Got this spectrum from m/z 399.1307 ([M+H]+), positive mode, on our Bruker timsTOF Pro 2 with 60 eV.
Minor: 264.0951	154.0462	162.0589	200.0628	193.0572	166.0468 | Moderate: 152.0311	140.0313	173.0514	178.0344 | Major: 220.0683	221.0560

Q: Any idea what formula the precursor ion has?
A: C17H21F2N4O3S+
Q: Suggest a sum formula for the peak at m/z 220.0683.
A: C11H8F2N3+
Q: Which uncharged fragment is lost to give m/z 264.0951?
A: C4H9NO2S
Q: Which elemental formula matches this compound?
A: C17H20F2N4O3S
Q: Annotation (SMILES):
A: Cc1cc(C(=O)NCCN2CCS(=O)(=O)CC2)nn1-c1c(F)cccc1F
Q: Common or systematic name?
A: 1-(2,6-difluorophenyl)-N-[2-(1,1-dioxo-1lambda6-thiomorpholin-4-yl)ethyl]-5-methyl-1H-pyrazole-3-carboxamide
